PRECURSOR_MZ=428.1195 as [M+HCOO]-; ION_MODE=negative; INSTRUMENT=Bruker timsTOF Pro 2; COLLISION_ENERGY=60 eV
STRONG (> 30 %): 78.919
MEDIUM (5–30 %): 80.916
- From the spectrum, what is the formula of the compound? C17H26BrN3O2
- Any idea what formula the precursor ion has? C18H27BrN3O4-
- Marker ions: 78.919 = bromide
- Proposed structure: CC(NC(=O)C(CCCC)NC(=O)NCC)c1cccc(Br)c1
